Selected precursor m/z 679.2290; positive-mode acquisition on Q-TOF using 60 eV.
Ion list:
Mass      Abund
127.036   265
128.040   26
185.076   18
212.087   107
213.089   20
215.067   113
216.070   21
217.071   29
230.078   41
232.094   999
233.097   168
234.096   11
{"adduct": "[2M+H]+", "formula": "C17H19F2NO2S", "fragments": "230.078 C14H10F2N+, 215.067 C14H9F2+, 212.087 C14H11FN+", "smiles": "CC(C)S(=O)(=O)Cc1cccc(NCc2ccc(F)c(F)c2)c1"}
